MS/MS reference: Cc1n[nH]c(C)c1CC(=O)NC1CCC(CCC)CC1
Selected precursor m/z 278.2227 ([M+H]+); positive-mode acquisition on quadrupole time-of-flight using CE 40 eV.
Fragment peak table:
strong (>30%): 109.0765
medium (5-30%): 137.0713 154.0978 278.2231
weak (<5%): 83.0862
Ion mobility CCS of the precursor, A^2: 184.7
